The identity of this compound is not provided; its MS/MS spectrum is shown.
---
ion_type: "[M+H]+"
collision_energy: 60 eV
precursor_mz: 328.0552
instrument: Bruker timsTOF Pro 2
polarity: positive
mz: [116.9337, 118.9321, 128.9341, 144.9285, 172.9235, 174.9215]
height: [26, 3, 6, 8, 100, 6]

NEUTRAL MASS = 327.0470
PRECURSOR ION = C14H19BrNO3+
FRAGMENTS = 172.9235 C5H2BrO2+, 144.9285 C4H2BrO+, 116.9337 C3H2Br+
FORMULA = C14H18BrNO3
RDBE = 6
GROUPS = amide; piperidine; furan; aryl bromide
SMILES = O=C(c1occc1Br)N1CCCC(OCC2CC2)C1
